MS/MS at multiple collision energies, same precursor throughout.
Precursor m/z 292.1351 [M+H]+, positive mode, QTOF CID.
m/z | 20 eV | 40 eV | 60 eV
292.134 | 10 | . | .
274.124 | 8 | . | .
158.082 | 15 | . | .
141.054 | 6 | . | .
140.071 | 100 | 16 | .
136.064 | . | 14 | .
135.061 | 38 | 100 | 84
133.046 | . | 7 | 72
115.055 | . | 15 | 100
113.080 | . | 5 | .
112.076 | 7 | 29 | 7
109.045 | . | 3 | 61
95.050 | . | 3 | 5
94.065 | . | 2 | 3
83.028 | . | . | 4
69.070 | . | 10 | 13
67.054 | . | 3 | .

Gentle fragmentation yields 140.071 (C7H10NO2+) as the main ion, while stronger fragmentation makes 115.055 (C9H7+) the main ion.
{"fragments": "158.082 C7H12NO3+, 140.071 C7H10NO2+, 135.061 C9H8F+, 133.046 C9H6F+, 115.055 C9H7+, 112.076 C6H10NO+, 109.045 C7H6F+, 69.070 C5H9+", "formula": "C16H18FNO3", "smiles": "O=C(O)C1CCC(C(=O)NC2CCc3c(F)cccc32)C1"}
